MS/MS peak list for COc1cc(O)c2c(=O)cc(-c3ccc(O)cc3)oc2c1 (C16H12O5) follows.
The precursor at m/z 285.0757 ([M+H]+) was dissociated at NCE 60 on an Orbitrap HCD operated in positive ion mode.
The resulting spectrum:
m/z  relative abundance (%)  assignment
119.0490  11  C8H7O+
124.0154  32
167.0338  21
197.0597  14
213.0547  12
242.0574  100  C14H10O4+
270.0523  15  C15H10O5+
285.0759  18  C16H13O5+
